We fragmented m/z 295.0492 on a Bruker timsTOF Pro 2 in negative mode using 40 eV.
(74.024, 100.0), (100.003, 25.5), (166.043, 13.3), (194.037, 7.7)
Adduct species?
[M-H]-
Exact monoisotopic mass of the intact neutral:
296.0564
Candidate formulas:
C13H13ClN2O4 (+0.3 ppm), C14H9ClN6 (-4.2 ppm), C8H15F3O6S (+7.9 ppm), C11H10ClFN6O (-8.1 ppm); 56 CHNOPSFCl formulas within 10 ppm
Best-fit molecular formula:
C13H13ClN2O4
PRECURSOR_FORMULA:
C13H12ClN2O4-
Characteristic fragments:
74.024 = glycinate
Assigned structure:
O=C(O)CNC(=O)C1CCN(c2cccc(Cl)c2)C1=O
